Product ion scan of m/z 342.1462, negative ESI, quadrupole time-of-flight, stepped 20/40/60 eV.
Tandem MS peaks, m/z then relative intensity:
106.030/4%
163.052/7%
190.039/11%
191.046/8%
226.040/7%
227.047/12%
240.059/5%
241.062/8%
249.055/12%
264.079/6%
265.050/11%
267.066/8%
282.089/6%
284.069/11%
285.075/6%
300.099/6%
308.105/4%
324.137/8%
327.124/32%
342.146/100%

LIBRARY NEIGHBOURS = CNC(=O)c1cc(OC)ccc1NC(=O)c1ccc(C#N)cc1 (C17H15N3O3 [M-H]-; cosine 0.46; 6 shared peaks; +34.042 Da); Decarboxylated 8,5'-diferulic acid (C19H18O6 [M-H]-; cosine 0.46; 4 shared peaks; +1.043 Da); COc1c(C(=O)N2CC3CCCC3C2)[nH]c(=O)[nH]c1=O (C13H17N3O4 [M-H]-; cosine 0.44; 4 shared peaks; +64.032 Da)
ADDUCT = [M-H]-
CANDIDATE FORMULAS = C18H21N3O4 (+0.8 ppm), C9H20F3N9S (+5.9 ppm), C12H26ClN3O6 (+7.2 ppm), C13H27F2N3OS2 (-8.4 ppm); 52 CHNOPSFCl formulas within 10 ppm
FORMULA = C18H21N3O4
PRECURSOR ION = C18H20N3O4-
FRAGMENTS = 327.124 C17H17N3O4-; 324.137 C18H18N3O3-; 284.069 C14H10N3O4-; 241.062 C13H9N2O3-; 191.046 C9H7N2O3-
NAME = N-[4-methoxy-2-(methylcarbamoyl)phenyl]-6-(propan-2-yloxy)pyridine-3-carboxamide
SMILES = c1(C(=O)Nc2ccc(OC)cc2C(=O)NC)ccc(OC(C)C)nc1
